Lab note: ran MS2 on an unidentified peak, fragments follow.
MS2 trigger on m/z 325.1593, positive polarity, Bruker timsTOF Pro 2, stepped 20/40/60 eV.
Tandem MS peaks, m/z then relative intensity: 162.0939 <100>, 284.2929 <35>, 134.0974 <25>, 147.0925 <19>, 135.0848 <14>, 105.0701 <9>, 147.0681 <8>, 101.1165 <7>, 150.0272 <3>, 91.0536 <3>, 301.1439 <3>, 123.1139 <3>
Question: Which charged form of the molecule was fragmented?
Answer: [M+H]+
Question: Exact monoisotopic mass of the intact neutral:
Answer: 324.1508
Question: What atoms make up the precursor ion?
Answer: C16H25N2O3S+
Question: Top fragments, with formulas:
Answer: 147.0681 C9H9NO+, 134.0974 C9H12N+, 105.0701 C8H9+
Question: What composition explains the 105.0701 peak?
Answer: C8H9+
Question: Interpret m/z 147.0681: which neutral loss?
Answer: C7H16NO2S
Question: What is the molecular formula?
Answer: C16H24N2O3S
Question: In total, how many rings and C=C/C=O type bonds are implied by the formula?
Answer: 6
Question: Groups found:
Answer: aniline nitrogen; sulfonamide; benzene ring; piperidine
Question: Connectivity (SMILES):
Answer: Cc1cc(C)c2c(c1)N(S(=O)(=O)N1CCCC(C)C1)CCO2
Question: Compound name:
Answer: 6,8-dimethyl-4-[(3-methylpiperidin-1-yl)sulfonyl]-3,4-dihydro-2H-1,4-benzoxazine
